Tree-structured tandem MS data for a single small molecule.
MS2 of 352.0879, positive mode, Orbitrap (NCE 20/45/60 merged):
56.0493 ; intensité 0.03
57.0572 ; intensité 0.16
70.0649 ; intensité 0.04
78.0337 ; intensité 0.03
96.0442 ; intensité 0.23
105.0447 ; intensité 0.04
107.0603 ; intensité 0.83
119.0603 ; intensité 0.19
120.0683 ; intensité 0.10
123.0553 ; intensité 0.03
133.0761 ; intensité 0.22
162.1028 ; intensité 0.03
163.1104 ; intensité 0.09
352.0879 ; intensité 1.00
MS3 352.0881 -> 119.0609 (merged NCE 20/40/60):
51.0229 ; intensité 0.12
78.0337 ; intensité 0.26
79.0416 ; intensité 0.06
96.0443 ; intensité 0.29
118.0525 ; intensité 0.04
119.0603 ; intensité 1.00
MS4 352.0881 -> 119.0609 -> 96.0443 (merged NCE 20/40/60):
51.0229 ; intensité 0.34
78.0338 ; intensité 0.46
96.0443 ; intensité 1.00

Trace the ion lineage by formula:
C16H19ClN3O2S+ -(C9H12ClNO2S)-> C7H7N2+
1. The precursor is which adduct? [M+H]+
2. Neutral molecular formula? C16H18ClN3O2S
3. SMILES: c1(S(=O)(=O)N(C)C2CN(c3ccccn3)C2)cccc(Cl)c1C
